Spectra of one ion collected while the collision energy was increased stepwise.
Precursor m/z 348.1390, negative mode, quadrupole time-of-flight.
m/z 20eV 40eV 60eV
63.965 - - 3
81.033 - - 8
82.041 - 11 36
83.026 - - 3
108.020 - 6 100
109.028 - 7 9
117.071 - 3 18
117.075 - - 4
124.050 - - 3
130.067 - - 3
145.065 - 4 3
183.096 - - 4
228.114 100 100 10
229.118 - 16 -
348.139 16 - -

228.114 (C13H14N3O-) dominates at low energy and 108.020 (C4H2N3O-) at high energy.
What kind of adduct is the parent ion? [M-H]-. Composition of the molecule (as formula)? C17H23N3O3S. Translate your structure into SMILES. O=S(=O)(CC)CCn1cc(NC(=O)CCc2ccc(C)cc2)cn1. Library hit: N-{1-[2-(ethanesulfonyl)ethyl]-1H-pyrazol-4-yl}-3-(4-methylphenyl)propanamide.
